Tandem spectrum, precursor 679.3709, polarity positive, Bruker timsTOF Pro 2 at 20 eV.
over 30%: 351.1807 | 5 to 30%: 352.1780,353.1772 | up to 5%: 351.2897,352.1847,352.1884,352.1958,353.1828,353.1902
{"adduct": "[2M+Na]+", "neutral_mass": "328.1899", "formula": "C18H24N4O2"}
